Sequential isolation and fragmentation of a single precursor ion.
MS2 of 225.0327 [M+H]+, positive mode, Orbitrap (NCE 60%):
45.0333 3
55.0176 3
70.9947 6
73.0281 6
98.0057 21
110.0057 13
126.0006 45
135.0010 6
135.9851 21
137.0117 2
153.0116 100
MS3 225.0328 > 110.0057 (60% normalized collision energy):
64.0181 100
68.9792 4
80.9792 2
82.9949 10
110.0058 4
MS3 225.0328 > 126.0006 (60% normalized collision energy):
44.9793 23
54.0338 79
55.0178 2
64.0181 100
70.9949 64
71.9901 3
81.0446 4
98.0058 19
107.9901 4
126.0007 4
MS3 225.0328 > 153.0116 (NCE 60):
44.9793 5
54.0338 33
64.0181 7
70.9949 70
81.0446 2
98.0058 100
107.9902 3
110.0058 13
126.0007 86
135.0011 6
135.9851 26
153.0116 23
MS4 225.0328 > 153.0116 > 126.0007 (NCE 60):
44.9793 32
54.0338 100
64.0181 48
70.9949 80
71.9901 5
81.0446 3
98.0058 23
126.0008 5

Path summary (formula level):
C9H9N2O3S+ -(C3H4O2)-> C6H5N2OS+ -(CHN)-> C5H4NOS+
Formula: C9H8N2O3S
Smiles: O=C(O)CCn1cnc2ccsc2c1=O
